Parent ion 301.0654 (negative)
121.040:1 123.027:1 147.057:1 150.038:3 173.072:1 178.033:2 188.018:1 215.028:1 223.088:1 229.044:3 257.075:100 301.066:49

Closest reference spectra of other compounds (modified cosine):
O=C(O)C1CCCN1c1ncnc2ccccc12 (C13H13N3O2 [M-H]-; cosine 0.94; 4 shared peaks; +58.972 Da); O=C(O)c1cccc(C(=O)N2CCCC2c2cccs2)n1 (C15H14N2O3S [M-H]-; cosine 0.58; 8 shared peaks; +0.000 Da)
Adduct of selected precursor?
[M-H]-
Give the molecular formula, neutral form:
C15H14N2O3S
What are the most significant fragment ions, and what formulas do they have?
257.075 C14H13N2OS-, 229.044 C12H9N2OS-, 150.038 C8H8NS-
SMILES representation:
C(=O)(c1ccc(C(=O)O)nc1)N1CCCC1c1ccsc1
Instrument:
Bruker timsTOF Pro 2
Energy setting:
20 eV
Collision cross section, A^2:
178.7
